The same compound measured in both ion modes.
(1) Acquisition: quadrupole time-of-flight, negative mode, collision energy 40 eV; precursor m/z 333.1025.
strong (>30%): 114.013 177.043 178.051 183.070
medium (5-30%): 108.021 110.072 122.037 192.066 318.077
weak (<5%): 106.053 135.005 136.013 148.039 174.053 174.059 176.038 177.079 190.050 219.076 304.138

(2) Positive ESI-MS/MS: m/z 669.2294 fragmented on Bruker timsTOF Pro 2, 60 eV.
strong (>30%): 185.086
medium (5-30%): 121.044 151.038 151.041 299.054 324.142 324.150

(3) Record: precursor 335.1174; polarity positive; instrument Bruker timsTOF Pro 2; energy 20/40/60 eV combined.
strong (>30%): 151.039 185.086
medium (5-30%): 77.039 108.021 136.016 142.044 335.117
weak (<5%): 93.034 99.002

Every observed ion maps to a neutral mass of 334.1098 from 333.1025 as [M-H]-; 334.1111 from 669.2294 as [2M+H]+; 334.1101 from 335.1174 as [M+H]+.
{"formula": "C15H18N4O3S", "fragments": "from the [M-H]- precursor, 318.077 C14H14N4O3S-; 192.066 C10H10NO3-; 183.070 C7H11N4S-; 178.051 C9H8NO3-; 114.013 C3H4N3S-", "smiles": "COc1cccc(C(=O)N2CCN(c3nnc(C)s3)CC2)c1O", "name": "2-methoxy-6-[4-(5-methyl-1,3,4-thiadiazol-2-yl)piperazine-1-carbonyl]phenol"}
